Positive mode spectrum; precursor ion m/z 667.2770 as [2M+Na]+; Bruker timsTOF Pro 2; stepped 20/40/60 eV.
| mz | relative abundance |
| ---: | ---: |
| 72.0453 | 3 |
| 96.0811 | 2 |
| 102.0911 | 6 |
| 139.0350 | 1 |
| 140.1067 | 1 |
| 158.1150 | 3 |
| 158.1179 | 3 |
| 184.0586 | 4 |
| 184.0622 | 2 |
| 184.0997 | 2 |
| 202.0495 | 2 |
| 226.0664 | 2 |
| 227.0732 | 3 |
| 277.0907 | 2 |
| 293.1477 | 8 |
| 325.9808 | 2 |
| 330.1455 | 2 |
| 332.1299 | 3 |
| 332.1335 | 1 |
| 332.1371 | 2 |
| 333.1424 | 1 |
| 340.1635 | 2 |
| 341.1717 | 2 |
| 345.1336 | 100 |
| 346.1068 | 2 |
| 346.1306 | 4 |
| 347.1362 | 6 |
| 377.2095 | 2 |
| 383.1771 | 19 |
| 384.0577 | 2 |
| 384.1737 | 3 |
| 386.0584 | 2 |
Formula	C18H18N4O2
Groups	amide; benzene ring; pyridine; pyrazole
Smiles	c1cc(C(=O)Nc2ncccc2O)ccc1Cn1nc(C)cc1C
